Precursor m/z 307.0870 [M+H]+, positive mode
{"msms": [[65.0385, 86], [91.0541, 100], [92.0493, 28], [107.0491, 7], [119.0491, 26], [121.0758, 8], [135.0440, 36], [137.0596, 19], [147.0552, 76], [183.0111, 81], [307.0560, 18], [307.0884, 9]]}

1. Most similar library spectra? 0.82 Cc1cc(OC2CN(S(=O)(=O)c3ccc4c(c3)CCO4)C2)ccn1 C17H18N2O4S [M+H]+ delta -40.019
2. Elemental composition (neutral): C13H14N4O3S
3. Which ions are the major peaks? 65.0385 C5H5+
4. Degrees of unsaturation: 9
5. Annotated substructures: sulfonamide; benzene ring
6. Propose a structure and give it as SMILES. O=S(=O)(c1ccc2c(c1)CCO2)N1CC(n2nccn2)C1
7. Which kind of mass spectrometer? Orbitrap ID-X, MSn scans merged into one pseudo-MS2
8. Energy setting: merged NCE 20/30/40/60
